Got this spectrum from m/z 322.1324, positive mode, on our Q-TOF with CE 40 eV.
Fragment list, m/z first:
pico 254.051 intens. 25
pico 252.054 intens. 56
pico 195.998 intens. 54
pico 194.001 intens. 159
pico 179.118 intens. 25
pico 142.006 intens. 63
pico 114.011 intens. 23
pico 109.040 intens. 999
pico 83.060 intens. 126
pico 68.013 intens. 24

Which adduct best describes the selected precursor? [M+H]+
Determine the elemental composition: C16H20ClN3O2
Translate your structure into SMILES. CCC(CC)n1ncc(C(=O)Nc2c(O)cccc2Cl)c1C
